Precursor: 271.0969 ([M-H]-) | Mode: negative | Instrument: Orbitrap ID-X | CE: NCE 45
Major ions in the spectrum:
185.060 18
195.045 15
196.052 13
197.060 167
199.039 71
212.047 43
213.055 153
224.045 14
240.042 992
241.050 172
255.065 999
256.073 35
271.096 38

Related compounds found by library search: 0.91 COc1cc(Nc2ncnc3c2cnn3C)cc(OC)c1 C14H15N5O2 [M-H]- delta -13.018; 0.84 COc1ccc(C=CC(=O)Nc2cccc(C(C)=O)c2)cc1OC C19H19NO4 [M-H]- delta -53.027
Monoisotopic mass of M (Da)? 272.1049
Based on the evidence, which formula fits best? C16H16O4
Compound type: Stilbenes
Identify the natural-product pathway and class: Shikimates and Phenylpropanoids > Stilbenoids
What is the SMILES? COc1cc(C=Cc2ccc(O)c(O)c2)cc(OC)c1
Identity: 3'-Hydroxypterostilbene
What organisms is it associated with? Sphaerophysa salsula
